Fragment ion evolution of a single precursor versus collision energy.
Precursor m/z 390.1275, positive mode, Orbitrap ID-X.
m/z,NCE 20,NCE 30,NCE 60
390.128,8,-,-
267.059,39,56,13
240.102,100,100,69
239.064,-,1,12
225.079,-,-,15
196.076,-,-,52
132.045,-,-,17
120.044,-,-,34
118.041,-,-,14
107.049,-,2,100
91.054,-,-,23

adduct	[M+H]+
fragments	267.059 C15H11N2OS+, 107.049 C7H7O+, 91.054 C7H7+
formula	C22H19N3O2S
smiles	COc1ccccc1-c1nc(=Nc2ccccc2)sn1-c1ccccc1OC
